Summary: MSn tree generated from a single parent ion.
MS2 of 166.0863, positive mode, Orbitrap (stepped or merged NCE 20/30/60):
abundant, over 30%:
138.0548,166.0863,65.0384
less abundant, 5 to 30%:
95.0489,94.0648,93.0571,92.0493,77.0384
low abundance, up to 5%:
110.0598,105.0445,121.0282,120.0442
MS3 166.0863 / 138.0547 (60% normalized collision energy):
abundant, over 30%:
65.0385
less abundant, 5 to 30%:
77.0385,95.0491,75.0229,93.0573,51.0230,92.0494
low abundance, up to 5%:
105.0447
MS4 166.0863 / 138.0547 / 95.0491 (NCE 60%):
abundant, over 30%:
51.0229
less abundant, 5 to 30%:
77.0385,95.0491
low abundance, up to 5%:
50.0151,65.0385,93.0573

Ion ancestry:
C9H12NO2+, minus C2H4 gives C7H8NO2+, minus CHNO gives C6H7O+
ADDUCT: [M+H]+
FORMULA: C9H11NO2
CLASS: Benzoic acids and derivatives
NAME: Ethyl 3-aminobenzoate
SMILES: CCOC(=O)c1cccc(N)c1
